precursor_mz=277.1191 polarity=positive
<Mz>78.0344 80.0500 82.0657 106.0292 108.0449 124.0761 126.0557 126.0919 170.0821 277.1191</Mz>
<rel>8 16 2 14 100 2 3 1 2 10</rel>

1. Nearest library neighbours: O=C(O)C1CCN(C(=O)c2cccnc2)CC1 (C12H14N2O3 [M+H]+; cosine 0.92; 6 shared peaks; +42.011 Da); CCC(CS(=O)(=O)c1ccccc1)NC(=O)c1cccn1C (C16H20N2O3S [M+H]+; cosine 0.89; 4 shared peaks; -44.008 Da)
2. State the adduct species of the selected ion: [M+H]+
3. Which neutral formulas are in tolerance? C17H15F3 (-2.8 ppm), C14H16N2O4 (+3.0 ppm), C9H16F4N2O3 (+7.7 ppm); 25 CHNOPSFCl formulas within 10 ppm
4. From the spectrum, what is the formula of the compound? C14H16N2O4
5. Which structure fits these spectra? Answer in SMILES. O=C(c1cccnc1)N1CC2COCCC2(C(=O)O)C1
6. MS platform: Bruker timsTOF Pro 2
7. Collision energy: 40 eV
8. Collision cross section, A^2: 168.2
